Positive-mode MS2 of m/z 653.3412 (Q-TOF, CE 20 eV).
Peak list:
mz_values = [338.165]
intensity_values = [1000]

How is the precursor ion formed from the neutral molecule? [2M+Na]+. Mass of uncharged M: 315.1747. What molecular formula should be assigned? C18H22FN3O.
